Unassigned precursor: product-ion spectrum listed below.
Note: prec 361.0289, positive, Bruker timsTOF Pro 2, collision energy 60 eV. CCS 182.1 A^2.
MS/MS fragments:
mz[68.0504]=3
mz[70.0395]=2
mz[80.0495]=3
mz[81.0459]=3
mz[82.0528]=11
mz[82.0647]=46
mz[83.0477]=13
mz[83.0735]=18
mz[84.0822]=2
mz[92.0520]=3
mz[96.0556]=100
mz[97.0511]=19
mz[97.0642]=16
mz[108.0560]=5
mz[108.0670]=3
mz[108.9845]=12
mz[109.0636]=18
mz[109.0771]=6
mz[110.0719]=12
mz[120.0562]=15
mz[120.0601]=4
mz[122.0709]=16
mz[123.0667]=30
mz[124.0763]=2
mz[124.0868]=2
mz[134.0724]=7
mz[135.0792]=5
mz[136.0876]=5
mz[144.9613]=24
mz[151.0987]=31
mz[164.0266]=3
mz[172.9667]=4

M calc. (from [M+H]+): 361.0289 - 1.0073 = 360.0216 Da
How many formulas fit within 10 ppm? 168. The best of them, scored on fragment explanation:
C9H17N2O7PS2 +0.4 ppm, 99%
C13H14Cl2N4O2S +0.5 ppm, 100%
C8H11ClF2N6O4S -0.8 ppm, 100%
C12H14ClN4O3PS +1.0 ppm, 100%
C11H16Cl2FN2O4P +2.1 ppm, 98%
Fragments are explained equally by C13H14Cl2N4O2S and C8H11ClF2N6O4S; identified formula C13H14Cl2N4O2S (+0.5 ppm, RDBE 8).
Sub-formulas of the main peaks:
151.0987 C7H11N4+, loss of C6H4Cl2O2S
144.9613 C6H3Cl2+, loss of C7H12N4O2S
123.0667 C5H7N4+, loss of C8H8Cl2O2S
96.0556 C4H6N3+, loss of C9H9Cl2NO2S
82.0647 C5H8N+, loss of C8H7Cl2N3O2S
Explained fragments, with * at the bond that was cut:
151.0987 *N1CCCC(c2nnc[nH]2)C1
144.9613 *c1cc(Cl)cc(Cl)c1
82.0647 *C1CCCN(*)C1
Pretty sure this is O=S(=O)(c1cc(Cl)cc(Cl)c1)N1CCCC(c2nnc[nH]2)C1 - formula checks out as C13H14Cl2N4O2S.
